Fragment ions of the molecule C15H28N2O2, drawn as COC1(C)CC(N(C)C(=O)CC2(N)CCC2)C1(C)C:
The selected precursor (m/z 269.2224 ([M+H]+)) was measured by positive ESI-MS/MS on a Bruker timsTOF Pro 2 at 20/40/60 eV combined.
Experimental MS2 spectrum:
70.0659:0.04,
93.0706:0.06,
95.0864:0.45,
102.0554:0.05,
126.0924:0.10,
126.1286:0.37,
127.1126:0.11,
143.1191:0.04,
158.1549:0.06,
168.1391:0.23,
200.1654:0.07,
220.1704:0.30,
237.1969:0.21,
252.1964:0.28,
269.2227:1.00
CCS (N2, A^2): 168.0
